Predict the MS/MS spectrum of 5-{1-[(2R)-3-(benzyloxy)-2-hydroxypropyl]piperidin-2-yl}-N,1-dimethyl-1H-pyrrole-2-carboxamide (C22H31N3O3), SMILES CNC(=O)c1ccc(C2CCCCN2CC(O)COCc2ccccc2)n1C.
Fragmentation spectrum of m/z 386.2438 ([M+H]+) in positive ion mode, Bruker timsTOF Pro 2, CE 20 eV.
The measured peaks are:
peaks = {91.055: 46, 148.113: 88, 192.103: 49, 205.134: 452, 238.160: 155, 247.143: 24, 264.138: 49, 311.211: 21, 329.222: 32, 355.202: 226, 386.245: 1000}
CCS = 193.5
